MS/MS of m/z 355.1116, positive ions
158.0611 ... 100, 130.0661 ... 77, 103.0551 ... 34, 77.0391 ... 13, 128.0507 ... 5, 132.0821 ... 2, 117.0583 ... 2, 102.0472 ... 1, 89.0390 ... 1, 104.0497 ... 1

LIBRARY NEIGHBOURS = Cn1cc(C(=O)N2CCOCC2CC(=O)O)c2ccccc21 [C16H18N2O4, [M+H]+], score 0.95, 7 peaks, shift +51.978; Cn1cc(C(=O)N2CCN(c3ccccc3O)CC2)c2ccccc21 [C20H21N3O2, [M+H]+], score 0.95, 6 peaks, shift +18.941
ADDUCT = [M+H]+
CANDIDATE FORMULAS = C19H18N2O3S (+1.4 ppm), C9H16F2N8O3S (+2.6 ppm), C12H19FN2O9 (-8.9 ppm), C15H14N8OS (+9.0 ppm); 108 CHNOPSFCl formulas within 10 ppm
FORMULA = C19H18N2O3S
PRECURSOR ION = C19H19N2O3S+
FRAGMENTS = 158.0611 C10H8NO+; 130.0661 C9H8N+; 128.0507 C9H6N+; 103.0551 C8H7+; 77.0391 C6H5+
DIAGNOSTIC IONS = 130.0661 = indolylmethyl (quinolinium); 77.0391 = phenyl
SMILES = Cc1[nH]c2ccccc2c1C(=O)N(C)C1CS(=O)(=O)c2ccccc21
INSTRUMENT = Bruker timsTOF Pro 2
COLLISION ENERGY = 60 eV
CCS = 179.9
